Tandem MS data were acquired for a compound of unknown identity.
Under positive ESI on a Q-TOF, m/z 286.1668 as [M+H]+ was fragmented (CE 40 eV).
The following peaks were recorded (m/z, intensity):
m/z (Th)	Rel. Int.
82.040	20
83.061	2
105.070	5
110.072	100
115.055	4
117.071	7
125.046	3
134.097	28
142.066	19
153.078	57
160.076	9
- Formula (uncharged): C15H19N5O
- Identify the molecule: N-[(4-ethyl-4H-1,2,4-triazol-3-yl)methyl]-1,2,3,4-tetrahydroisoquinoline-2-carboxamide
- What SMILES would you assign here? CCn1cnnc1CNC(=O)N1CCc2ccccc2C1
